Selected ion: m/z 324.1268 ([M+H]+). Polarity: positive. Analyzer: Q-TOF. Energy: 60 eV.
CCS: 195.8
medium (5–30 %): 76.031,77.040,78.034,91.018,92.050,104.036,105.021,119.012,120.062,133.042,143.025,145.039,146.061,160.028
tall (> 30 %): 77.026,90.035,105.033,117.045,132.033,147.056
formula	C14H15F2N5O2
name	N-cyclopropyl-N-(2,2-difluoroethyl)-4-methoxy-3-(1H-1,2,3,4-tetrazol-1-yl)benzamide
smiles	c1cc(OC)c(-n2cnnn2)cc1C(=O)N(CC(F)F)C1CC1
